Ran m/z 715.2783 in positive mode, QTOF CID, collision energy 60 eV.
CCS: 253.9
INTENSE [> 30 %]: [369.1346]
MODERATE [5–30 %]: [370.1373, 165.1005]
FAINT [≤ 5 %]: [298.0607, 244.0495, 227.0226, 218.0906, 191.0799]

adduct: [2M+Na]+
neutral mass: 346.1441
formula: C17H19FN4O3
smiles: O=C(NCCC(=O)N1CCCC1)c1nn(-c2ccccc2F)cc1O
